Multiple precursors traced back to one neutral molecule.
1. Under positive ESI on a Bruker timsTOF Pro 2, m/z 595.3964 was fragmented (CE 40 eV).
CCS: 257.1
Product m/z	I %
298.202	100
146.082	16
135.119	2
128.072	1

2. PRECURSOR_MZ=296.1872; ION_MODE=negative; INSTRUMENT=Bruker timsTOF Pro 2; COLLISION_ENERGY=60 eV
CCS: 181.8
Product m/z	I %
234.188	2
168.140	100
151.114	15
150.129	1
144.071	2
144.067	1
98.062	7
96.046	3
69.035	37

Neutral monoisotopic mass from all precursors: 297.1946 from 595.3964 as [2M+H]+, 297.1945 from 296.1872 as [M-H]-.
1. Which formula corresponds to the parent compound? C16H27NO4
2. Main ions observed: from the [M-H]- precursor, 168.140 C10H18NO-; 151.114 C10H15O-; 98.062 C5H8NO-; 69.035 C4H5O-
3. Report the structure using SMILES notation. OC(=O)C1(O)CCN(C(=O)CCCC2CCCCC2)CC1
